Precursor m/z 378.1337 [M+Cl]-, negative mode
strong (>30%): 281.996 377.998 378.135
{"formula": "C17H21N5O3", "precursor_ion": "C17H21ClN5O3-", "groups": "amide, benzene ring, pyrimidine", "smiles": "CCNc1cc(NCCNC(=O)c2ccc3c(c2)OCO3)nc(C)n1", "instrument": "Orbitrap ID-X", "collision_energy": "NCE 15%"}
